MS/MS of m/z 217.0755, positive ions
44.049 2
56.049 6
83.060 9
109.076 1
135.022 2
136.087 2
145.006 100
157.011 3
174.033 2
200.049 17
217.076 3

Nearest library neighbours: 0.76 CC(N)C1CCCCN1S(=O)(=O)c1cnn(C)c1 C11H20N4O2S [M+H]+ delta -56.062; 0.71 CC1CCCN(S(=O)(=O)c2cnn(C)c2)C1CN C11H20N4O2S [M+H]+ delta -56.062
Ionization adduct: [M+H]+
Formula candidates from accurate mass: C5H6F2N8 (-0.6 ppm), C7H12N4O2S (+0.6 ppm), C15H8N2 (-2.4 ppm), C6H14ClFN2O3 (+2.4 ppm), C5H14FN2O4P (+3.2 ppm); 6 CHNOPSFCl formulas within 5 ppm
What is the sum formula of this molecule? C7H12N4O2S
Annotate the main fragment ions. 200.049 C7H10N3O2S+, 145.006 C4H5N2O2S+, 83.060 C4H7N2+, 56.049 C3H6N+
Please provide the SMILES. Cn1cc(S(=O)(=O)N2CC(N)C2)cn1
Instrument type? Orbitrap ID-X
Energy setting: NCE 20
